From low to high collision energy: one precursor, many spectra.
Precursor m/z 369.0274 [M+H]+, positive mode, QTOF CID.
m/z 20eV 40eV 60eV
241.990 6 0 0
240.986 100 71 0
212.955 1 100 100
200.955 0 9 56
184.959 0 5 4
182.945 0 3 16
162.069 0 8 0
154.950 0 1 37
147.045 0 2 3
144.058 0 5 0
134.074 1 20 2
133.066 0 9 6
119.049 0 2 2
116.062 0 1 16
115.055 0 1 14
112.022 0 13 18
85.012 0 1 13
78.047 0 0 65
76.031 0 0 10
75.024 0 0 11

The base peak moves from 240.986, C10H10BrO2+, at the lowest energy to 212.955, C8H6BrO2+, at the highest.
Interpreted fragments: 240.986 C10H10BrO2+, 212.955 C8H6BrO2+, 200.955 C7H6BrO2+, 182.945 C7H4BrO+, 154.950 C6H4Br+, 134.074 C9H10O+, 116.062 C9H8+, 115.055 C9H7+
Elemental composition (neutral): C15H17BrN2O2S
What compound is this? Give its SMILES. Cc1ncsc1CNCc1cc(Br)c2c(c1)OCCCO2
